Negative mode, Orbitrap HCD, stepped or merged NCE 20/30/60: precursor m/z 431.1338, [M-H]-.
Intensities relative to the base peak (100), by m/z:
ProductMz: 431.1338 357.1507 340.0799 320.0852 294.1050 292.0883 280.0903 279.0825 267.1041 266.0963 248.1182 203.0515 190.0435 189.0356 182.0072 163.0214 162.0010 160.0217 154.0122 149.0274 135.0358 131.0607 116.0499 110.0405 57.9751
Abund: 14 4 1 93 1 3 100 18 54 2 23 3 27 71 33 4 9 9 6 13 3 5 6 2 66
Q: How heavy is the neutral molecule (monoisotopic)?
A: 432.1420
Q: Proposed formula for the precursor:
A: C24H20FN4OS-
Q: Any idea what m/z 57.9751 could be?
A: CNS-
Q: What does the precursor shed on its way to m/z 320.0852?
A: C6H6FN
Q: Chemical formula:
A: C24H21FN4OS
Q: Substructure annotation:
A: amide; thioether; benzene ring; aryl fluoride
Q: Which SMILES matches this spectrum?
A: O=C(CSc1nnc(Cc2ccccc2)n1Cc1ccccc1)Nc1ccc(F)cc1
